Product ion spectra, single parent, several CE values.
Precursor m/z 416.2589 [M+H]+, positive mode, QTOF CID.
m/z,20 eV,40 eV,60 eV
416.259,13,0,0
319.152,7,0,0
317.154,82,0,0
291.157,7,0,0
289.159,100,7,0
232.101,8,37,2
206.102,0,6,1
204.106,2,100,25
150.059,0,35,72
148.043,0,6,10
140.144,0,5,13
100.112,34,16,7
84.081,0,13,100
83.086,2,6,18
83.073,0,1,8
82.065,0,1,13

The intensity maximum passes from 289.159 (C13H25N2O3S+) at low energy to 84.081 (C5H10N+) at high energy.
Q: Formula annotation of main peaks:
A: 317.154 C14H25N2O4S+; 289.159 C13H25N2O3S+; 232.101 C10H18NO3S+; 204.106 C9H18NO2S+; 150.059 C5H12NO2S+; 148.043 C5H10NO2S+; 140.144 C9H18N+; 100.112 C6H14N+
Q: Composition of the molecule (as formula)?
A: C20H37N3O4S
Q: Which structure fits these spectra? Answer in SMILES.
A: CCCCS(=O)(=O)N1CCC(C(=O)NC(C)(C)C(=O)NCC2CCCC2)CC1
